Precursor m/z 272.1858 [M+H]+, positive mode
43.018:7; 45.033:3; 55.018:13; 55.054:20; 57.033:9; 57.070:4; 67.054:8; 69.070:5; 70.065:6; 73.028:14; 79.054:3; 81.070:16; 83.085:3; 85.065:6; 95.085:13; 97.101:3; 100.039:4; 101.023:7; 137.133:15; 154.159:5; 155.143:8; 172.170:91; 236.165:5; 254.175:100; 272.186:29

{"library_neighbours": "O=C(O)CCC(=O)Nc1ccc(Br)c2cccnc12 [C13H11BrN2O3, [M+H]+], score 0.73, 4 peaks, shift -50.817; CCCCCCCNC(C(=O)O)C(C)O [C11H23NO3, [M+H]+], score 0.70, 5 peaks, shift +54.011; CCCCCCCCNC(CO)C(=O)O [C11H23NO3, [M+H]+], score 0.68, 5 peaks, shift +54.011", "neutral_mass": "271.1784", "candidate_formulas": "C14H25NO4 (+0.6 ppm), C15H21N5 (-4.3 ppm)", "formula": "C14H25NO4", "neutral_losses": "H2O (water) to 254.175", "rdbe": "3", "smiles": "CCCCCCCC(=O)C(C)NC(=O)CCC(=O)O", "name": "4-oxo-4-(3-oxodecan-2-ylamino)butanoic acid", "instrument": "Orbitrap ID-X", "collision_energy": "stepped or merged NCE 15/20/60"}
